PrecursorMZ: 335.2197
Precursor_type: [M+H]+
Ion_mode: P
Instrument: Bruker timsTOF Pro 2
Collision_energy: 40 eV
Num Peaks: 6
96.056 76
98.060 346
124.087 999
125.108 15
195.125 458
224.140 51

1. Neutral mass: 334.2117
2. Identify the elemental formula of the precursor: C16H27N6O2+
3. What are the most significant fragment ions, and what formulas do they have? 195.125 C9H15N4O+, 124.087 C6H10N3+, 98.060 C5H8NO+
4. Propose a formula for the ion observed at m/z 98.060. C5H8NO+
5. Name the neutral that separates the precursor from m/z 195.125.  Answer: C7H12N2O
6. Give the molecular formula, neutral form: C16H26N6O2
7. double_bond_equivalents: 7
8. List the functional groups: amide; tertiary amine; nitrile; morpholine
9. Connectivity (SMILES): N1(CC(=O)N(CC)CC(C)C#N)CCOC(c2nncn2CC)C1
10. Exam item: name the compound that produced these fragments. N-(2-cyano-2-methylethyl)-N-ethyl-2-[2-(4-ethyl-4H-1,2,4-triazol-3-yl)morpholin-4-yl]acetamide
